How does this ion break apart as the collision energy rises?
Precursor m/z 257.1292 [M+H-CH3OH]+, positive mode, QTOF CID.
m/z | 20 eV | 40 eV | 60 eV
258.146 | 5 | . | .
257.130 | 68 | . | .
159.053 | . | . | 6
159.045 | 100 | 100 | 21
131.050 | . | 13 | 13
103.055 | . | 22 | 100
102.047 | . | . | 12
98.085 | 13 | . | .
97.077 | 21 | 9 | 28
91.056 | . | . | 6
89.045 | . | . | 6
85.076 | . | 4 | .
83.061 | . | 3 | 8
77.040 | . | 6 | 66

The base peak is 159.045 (C10H7O2+) when the collision energy is low and 103.055 (C8H7+) when it is high.
1. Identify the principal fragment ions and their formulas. 159.045 C10H7O2+, 131.050 C9H7O+, 103.055 C8H7+, 102.047 C8H6+, 98.085 C5H10N2+, 97.077 C5H9N2+, 77.040 C6H5+
2. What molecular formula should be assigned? C16H20N2O3
3. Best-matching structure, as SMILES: COCc1c(C(=O)N2CCNCC2C)oc2ccccc12
